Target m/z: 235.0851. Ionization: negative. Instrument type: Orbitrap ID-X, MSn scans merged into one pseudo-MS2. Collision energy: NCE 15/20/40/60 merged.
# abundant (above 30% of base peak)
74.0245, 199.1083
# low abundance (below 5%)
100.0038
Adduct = [M+Cl]-
Formula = C9H16N2O3
Precursor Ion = C9H16ClN2O3-
Diagnostic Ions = 74.0245 = glycinate
Class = Organic acids and derivatives > Carboxylic acids and derivatives
Smiles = O=C(O)CNC(=O)NC1CCCCC1
Name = N-[(CYCLOHEXYLAMINO)CARBONYL]GLYCINE
